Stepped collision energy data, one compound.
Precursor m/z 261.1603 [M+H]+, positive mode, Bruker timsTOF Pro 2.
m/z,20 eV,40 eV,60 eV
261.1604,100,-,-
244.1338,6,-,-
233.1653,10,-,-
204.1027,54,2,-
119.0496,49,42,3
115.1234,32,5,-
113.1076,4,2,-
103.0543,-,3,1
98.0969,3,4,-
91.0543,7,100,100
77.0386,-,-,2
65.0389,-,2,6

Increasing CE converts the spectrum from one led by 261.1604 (C15H21N2O2+) to one led by 91.0543 (C7H7+).
1. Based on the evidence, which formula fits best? C15H20N2O2
2. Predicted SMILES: c1ccc2c(c1)OC(C(=O)N1CC(C)NC(C)C1)C2
